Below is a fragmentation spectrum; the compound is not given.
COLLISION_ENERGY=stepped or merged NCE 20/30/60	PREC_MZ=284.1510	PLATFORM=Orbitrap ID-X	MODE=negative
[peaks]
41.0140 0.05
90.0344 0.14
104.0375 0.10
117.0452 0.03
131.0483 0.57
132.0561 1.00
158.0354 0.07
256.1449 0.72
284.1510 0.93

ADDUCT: [M-H]-
FORMULA: C15H19N5O
GROUPS: amide, benzene ring
SMILES: N(C(=O)CC1CCCCC1)c1cccc(-n2cnnn2)c1
NAME: 2-CYCLOHEXYL-N-[3-(1H-1,2,3,4-TETRAAZOL-1-YL)PHENYL]ACETAMIDE
